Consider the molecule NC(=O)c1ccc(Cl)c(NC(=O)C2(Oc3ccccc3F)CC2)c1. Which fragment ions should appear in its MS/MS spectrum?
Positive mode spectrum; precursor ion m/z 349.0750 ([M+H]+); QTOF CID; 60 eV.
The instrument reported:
77.0393;407, 99.0003;74, 101.0390;76 <C8H5+>, 102.0467;97 <C8H6+>, 103.0547;755 <C8H7+>, 108.9844;173 <C6H2Cl+>, 109.0454;225 <C7H6F+>, 123.9951;129 <C6H3ClN+>, 126.0108;119 <C6H5ClN+>, 128.0500;160 <C9H6N+>, 129.0574;124 <C9H7N+>, 130.0655;999 <C9H8N+>, 134.0483;99, 136.9791;262 <C7H2ClO+>, 140.0265;107 <C7H7ClN+>, 141.0222;119, 156.0452;114, 157.0527;118, 158.0593;71 <C10H8NO+>, 164.0265;213 <C9H7ClN+>
CCS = 186.2
